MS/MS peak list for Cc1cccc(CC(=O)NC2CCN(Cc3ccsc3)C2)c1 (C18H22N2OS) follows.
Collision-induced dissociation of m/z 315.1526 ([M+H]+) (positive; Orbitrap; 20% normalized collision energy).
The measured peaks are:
87.091:2 97.010:26 166.068:3 217.133:5 315.152:100
